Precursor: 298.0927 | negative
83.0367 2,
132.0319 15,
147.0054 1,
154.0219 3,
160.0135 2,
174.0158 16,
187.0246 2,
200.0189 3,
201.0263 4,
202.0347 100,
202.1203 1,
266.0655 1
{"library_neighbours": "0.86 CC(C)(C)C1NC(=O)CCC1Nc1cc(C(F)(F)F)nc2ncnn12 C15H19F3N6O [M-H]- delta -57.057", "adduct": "[M-H]-", "formula": "C12H12F3N5O", "smiles": "OCC1C=CC(Nc2cc(C(F)(F)F)nc3ncnn23)C1", "instrument": "Bruker timsTOF Pro 2", "collision_energy": "40 eV", "ccs": "161.9"}
